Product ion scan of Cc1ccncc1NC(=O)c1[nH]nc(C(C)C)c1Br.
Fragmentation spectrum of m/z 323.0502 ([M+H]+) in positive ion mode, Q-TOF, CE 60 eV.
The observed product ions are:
m/z:135.0560; abundance:100.0; annotation:C7H7N2O+
m/z:107.0613; abundance:43.7; annotation:C6H7N2+
m/z:146.9560; abundance:33.8; annotation:C3H4BrN2+
m/z:109.0767; abundance:27.8; annotation:C6H9N2+
m/z:214.9829; abundance:10.4; annotation:C7H8BrN2O+
m/z:80.0503; abundance:9.7; annotation:C5H6N+
m/z:92.0504; abundance:5.6; annotation:C6H6N+
m/z:199.9591; abundance:4.9; annotation:C6H5BrN2O+
m/z:172.9714; abundance:4.0; annotation:C5H6BrN2+
m/z:171.9633; abundance:3.0; annotation:C5H5BrN2+
m/z:79.0422; abundance:2.6; annotation:C5H5N+
m/z:110.0608; abundance:2.6
